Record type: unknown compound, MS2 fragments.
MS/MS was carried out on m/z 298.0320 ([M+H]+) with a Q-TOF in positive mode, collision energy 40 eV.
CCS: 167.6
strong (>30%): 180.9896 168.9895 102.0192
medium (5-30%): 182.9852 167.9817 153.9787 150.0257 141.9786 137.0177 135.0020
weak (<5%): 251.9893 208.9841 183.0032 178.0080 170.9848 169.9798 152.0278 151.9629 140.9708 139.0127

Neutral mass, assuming [M+H]+: 298.0320 - 1.0073 = 297.0247 Da.
Considering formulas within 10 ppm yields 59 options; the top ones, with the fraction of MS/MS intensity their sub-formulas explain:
C11H11N3O3S2 +1.8 ppm, 88%
C7H7F3N5O3P +2.9 ppm, 79%
C10H8ClN5O4 -5.9 ppm, 78%
On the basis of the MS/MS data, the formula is C11H11N3O3S2 (+1.8 ppm; 8 rings and double bonds).
Product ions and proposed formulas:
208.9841 C8H5N2OS2+, loss of C3H7NO2
180.9896 C7H5N2S2+, loss of C4H7NO3
168.9895 C6H5N2S2+, loss of C5H7NO3
167.9817 C6H4N2S2+, loss of C5H8NO3
137.0177 C6H5N2S+, loss of C5H7NO3S
135.0020 C6H3N2S+, loss of C5H9NO3S
102.0192 C3H4NO3+, loss of C8H8N2S2
Interpreted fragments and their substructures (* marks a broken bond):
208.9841 *C(=O)CSc1ncnc2ccsc12
180.9896 *CSc1ncnc2ccsc12
168.9895 *Sc1ncnc2ccsc12
167.9817 *Sc1ncnc2ccsc12
These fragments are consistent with ethyl N-(2-{thieno[3,2-d]pyrimidin-4-ylsulfanyl}acetyl)carbamate, C11H11N3O3S2 (CCOC(=O)NC(=O)CSc1ncnc2ccsc12).
